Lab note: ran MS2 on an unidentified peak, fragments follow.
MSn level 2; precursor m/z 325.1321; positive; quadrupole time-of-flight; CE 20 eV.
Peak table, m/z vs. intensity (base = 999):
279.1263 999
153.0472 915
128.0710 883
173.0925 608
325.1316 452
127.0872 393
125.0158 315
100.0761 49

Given [M+H]+, one obtains M = 325.1321 - 1.0073 = 324.1248 Da.
49 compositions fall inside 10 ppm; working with C16H21ClN2O3 (+2.3 ppm; RDBE 7).
Fragment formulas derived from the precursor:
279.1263 C15H20ClN2O+, loss of formic acid (or H2O + CO) (CH2O2)
173.0925 C7H13N2O3+, loss of C9H9Cl
153.0472 C9H10Cl+, loss of C7H12N2O3
128.0710 C6H10NO2+, loss of C10H12ClNO
127.0872 C6H11N2O+, loss of C10H11ClO2
125.0158 C7H6Cl+, loss of C9H16N2O3; chlorobenzyl
100.0761 C5H10NO+, loss of C11H12ClNO2
The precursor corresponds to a C16H21ClN2O3 species with structure CCC(NC(=O)CN1CCCC1C(=O)O)c1ccc(Cl)cc1.
Closely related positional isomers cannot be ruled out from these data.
